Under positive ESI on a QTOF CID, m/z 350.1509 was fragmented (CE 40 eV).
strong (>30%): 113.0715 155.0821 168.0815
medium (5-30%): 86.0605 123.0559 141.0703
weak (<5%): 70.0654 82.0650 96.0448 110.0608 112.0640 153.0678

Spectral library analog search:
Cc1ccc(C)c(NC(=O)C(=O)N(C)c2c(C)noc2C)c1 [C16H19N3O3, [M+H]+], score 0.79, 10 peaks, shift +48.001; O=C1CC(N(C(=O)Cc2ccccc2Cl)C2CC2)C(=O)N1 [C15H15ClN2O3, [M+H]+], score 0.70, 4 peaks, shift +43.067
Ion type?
[M+H]+
Theoretical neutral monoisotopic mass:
349.1426
State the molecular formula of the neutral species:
C20H19N3O3
Rings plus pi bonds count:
13
What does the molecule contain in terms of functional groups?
amide; benzene ring
Candidate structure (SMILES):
Cc1noc(C)c1N(C)C(=O)C(=O)Nc1ccc(-c2ccccc2)cc1
